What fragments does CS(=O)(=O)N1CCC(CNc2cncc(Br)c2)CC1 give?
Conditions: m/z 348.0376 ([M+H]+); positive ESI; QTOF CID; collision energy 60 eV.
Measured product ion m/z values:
Large, > 30 %: 82.0648, 96.0805, 98.0966, 106.0531, 107.0602, 108.0687, 131.0605, 132.0690, 174.9701, 184.9716, 186.9687, 186.9859, 188.9853, 210.9866
Medium, 5–30 %: 94.0530, 105.0457, 156.9517, 209.9796
CCS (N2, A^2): 166.8
